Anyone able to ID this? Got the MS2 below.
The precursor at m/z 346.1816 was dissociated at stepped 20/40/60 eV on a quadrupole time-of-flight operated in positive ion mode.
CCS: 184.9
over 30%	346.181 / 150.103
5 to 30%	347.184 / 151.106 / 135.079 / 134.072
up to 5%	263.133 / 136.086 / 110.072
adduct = [M+H]+
formula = C16H23N7S
smiles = Cn1cnnc1C1CCCN(c2cc(N3CCSCC3)ncn2)C1
